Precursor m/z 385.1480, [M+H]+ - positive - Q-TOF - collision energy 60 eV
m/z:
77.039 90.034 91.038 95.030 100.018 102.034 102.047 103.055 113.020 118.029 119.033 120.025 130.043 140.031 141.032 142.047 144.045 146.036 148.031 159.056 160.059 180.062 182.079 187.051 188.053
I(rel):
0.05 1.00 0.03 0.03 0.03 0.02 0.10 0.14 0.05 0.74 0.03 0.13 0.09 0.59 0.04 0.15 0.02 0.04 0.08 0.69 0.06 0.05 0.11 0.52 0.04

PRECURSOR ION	C20H19F2N4O2+
FORMULA	C20H18F2N4O2
SMILES	Cc1nnc(-c2cccc(C(=O)NC3CCN(c4c(F)cccc4F)C3)c2)o1
